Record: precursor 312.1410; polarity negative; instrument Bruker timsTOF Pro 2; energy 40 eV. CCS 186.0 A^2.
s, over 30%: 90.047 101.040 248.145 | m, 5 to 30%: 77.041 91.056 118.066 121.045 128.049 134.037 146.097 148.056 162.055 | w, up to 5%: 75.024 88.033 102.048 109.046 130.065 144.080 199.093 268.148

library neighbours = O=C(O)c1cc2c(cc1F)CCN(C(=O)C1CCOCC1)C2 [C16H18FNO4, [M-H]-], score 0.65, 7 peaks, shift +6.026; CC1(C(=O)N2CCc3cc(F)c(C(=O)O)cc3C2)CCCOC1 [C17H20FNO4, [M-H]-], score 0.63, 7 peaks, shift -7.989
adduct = [M-H]-
neutral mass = 313.1478
candidate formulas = C11H22ClF2N5O (+0.6 ppm), C19H20FNO2 (+1.5 ppm), C11H27N3O3S2 (-3.5 ppm); 29 CHNOPSFCl formulas within 10 ppm
formula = C19H20FNO2
fragments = 248.145 C18H18N-, 101.040 C8H5-, 90.047 C7H6-
groups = carboxylic acid, tertiary amine, benzene ring, aryl fluoride
smiles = O=C(O)c1ccc(CN(CCc2ccc(F)cc2)C2CC2)cc1
name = 4-({cyclopropyl[2-(4-fluorophenyl)ethyl]amino}methyl)benzoic acid
